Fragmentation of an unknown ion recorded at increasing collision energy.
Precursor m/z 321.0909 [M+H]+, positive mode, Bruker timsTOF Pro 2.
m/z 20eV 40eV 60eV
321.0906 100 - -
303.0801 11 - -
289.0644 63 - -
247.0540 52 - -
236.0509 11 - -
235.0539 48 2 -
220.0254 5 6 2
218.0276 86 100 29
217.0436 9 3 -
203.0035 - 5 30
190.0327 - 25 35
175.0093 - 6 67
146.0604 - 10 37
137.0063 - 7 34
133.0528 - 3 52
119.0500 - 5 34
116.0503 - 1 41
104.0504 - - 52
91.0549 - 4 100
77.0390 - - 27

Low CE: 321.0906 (C15H17N2O4S+) most intense. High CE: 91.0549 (C7H7+) most intense.
Major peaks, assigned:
303.0801 C15H15N2O3S+, 289.0644 C14H13N2O3S+, 247.0540 C12H11N2O2S+, 235.0539 C11H11N2O2S+, 218.0276 C11H8NO2S+, 203.0035 C10H5NO2S+, 190.0327 C10H8NOS+, 175.0093 C9H5NOS+
Which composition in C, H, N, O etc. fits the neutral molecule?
C15H16N2O4S
Connectivity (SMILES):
COC(=O)CCNC(=O)c1csc(-c2ccccc2OC)n1
